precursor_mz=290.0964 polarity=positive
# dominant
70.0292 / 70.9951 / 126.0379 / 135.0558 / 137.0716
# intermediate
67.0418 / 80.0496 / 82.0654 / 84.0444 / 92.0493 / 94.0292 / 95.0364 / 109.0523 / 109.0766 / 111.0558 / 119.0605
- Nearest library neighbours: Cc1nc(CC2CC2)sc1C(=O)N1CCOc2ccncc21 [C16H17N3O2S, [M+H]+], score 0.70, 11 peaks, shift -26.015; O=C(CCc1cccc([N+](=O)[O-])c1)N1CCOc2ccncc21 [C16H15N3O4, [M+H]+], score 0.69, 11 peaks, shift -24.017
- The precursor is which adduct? [M+H]+
- Molecular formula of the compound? C14H15N3O2S
- Precursor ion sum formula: C14H16N3O2S+
- Major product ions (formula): 137.0716 C7H9N2O+, 135.0558 C7H7N2O+, 126.0379 C6H8NS+, 109.0766 C6H9N2+, 70.0292 C3H4NO+
- List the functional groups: amide; pyridine; thiazole
- Which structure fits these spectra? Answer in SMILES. CCc1nc(CC(=O)N2CCOc3ccncc32)cs1
- Instrument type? Bruker timsTOF Pro 2
- Which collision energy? 60 eV
- Collision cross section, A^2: 164.9
